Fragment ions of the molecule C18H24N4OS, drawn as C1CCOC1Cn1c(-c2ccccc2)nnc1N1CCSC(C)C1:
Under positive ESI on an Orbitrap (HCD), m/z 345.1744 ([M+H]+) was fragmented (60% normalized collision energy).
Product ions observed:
41.0385 100 = C3H5+, 43.0177 1000 = C2H3O+, 55.0540 110 = C4H7+, 57.0697 181 = C4H9+, 67.0540 418 = C5H7+, 85.0645 161 = C5H9O+, 137.0707 62 = C7H9N2O+, 173.0821 228 = C9H9N4+,
201.1130 194 = C11H13N4+
